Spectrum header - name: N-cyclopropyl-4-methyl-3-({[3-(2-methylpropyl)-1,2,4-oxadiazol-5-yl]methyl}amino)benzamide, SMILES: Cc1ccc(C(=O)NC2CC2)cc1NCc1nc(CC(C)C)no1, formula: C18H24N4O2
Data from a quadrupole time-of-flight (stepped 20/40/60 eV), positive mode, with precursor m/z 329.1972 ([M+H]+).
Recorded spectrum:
91.0544;16 C7H7+|104.0498;2 C7H6N+|116.0498;3 C8H6N+|117.0578;15 C8H7N+|118.0655;47 C8H8N+
120.0801;5 C8H10N+|145.0763;9 C9H9N2+|146.0606;32 C9H8NO+|148.0748;3 C9H10NO+|175.1237;3 C11H15N2+
203.1187;20 C12H15N2O+|272.1401;100 C15H18N3O2+
Ion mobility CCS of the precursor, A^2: 178.2
